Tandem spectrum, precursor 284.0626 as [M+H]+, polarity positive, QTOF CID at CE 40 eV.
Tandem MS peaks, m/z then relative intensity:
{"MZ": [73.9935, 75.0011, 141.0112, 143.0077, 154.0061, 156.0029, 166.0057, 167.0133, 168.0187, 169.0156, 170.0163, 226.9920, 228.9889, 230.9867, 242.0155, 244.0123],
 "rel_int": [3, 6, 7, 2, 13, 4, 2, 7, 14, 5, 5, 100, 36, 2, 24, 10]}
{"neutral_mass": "283.0546", "fragments": "242.0155 C9H9ClN3OS+, 226.9920 C8H6ClN3OS+", "neutral_losses": "C3H6 (propene) to 242.0155", "formula": "C12H14ClN3OS", "smiles": "CCCSc1nc(-c2cc(Cl)ccc2OC)n[nH]1", "name": "3-(5-chloro-2-methoxyphenyl)-5-(propylsulfanyl)-1H-1,2,4-triazole"}
